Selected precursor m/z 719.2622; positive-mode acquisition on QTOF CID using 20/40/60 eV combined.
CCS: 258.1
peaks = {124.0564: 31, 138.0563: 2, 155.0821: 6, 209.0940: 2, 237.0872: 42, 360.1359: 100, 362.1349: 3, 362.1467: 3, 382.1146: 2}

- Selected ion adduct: [2M+H]+
- Anyone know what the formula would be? C18H18FN3O4
- Molecular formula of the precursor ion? C36H37F2N6O8+
- Substructures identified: amide, lactam, alcohol, benzene ring, aryl fluoride
- What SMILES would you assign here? O=C(C1CC(=O)N(c2ccccc2F)C1)N1CC(c2cc(CO)on2)C1
